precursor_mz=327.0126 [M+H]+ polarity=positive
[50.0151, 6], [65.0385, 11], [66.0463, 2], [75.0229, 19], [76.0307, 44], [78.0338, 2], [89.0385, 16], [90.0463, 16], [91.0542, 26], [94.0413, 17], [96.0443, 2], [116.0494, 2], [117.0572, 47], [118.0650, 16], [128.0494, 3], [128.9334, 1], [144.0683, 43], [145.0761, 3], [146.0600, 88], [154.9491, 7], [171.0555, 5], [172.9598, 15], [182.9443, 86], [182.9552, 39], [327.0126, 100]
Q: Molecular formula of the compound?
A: C16H11BrN2O
Q: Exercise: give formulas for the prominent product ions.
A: 182.9443 C7H4BrO+; 144.0683 C9H8N2+; 89.0385 C7H5+; 76.0307 C6H4+; 75.0229 C6H3+
Q: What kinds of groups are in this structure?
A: amide, benzene ring, pyridine, aryl bromide
Q: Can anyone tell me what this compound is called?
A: 2-bromo-N-quinolin-5-ylbenzamide
Q: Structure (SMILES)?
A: O=C(Nc1cccc2ncccc12)c1ccccc1Br
Q: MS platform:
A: Orbitrap ID-X, MSn scans merged into one pseudo-MS2
Q: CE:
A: merged NCE 20/40/45/60
